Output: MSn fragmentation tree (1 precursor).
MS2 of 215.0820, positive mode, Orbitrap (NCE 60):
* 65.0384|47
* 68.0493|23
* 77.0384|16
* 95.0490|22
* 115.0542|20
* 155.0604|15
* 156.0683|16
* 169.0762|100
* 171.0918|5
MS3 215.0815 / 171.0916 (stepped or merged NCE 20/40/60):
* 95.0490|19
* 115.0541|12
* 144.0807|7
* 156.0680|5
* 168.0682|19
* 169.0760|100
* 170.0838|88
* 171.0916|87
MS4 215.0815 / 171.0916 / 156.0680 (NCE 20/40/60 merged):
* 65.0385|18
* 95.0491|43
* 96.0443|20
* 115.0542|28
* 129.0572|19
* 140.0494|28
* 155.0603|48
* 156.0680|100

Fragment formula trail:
C12H11N2O2+, minus CO2 gives C11H11N2+, minus CH3 gives C10H8N2+
{"adduct": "[M+H]+", "formula": "C12H10N2O2", "smiles": "Cc1ccc(-c2ccc(C(=O)O)cc2)nn1", "name": "4-(6-METHYLPYRIDAZIN-3-YL)BENZOIC ACID"}
